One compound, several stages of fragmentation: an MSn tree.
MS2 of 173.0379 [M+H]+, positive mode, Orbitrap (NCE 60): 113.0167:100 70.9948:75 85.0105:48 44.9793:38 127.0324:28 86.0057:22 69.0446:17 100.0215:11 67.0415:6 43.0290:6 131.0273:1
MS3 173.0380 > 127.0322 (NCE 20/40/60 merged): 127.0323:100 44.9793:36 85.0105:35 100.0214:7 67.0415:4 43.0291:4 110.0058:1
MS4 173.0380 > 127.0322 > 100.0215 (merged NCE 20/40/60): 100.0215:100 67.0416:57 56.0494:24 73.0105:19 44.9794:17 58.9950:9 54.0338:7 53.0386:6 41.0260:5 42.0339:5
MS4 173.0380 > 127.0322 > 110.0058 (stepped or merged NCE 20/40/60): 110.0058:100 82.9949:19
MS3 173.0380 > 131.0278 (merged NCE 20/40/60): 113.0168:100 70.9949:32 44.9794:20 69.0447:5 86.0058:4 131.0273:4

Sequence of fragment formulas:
C6H9N2O2S+ -(CH2O2)-> C5H7N2S+ -(CHN)-> C4H6NS+
C6H9N2O2S+ -(CH2O2)-> C5H7N2S+ -(H3N)-> C5H4NS+
C6H9N2O2S+ -(C2H2O)-> C4H7N2OS+
Formula	C6H8N2O2S
Smiles	Nc1nc(CCC(=O)O)cs1
